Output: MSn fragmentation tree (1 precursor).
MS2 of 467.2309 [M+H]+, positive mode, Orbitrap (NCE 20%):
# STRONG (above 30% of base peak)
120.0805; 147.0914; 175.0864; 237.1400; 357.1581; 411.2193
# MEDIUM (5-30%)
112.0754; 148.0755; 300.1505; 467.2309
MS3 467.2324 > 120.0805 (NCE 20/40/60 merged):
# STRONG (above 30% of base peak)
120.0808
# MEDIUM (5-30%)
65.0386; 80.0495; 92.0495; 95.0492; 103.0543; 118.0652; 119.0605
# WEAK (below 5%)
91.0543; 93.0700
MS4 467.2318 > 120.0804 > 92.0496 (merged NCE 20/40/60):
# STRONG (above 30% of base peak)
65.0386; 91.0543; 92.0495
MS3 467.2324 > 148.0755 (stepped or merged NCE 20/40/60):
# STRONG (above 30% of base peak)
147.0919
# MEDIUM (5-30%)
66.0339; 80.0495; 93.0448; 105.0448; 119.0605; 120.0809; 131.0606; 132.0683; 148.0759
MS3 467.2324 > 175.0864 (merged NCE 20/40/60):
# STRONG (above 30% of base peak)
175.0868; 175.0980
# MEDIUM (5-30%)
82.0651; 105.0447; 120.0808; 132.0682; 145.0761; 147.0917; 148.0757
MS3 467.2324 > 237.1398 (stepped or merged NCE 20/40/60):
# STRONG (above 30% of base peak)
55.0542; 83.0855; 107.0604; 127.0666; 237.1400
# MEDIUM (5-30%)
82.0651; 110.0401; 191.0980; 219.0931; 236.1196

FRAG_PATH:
C23H28FN8O2+ -(C13H17FN6O)-> C10H11N2O+
C23H28FN8O2+ -(C10H10N6O)-> C13H18FN2O+
{"formula": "C23H27FN8O2", "smiles": "O=C(Nc1ccc(F)c(NC(=O)C2CCCCC2)c1)C1CCN(c2ccc3nnnn3n2)CC1"}
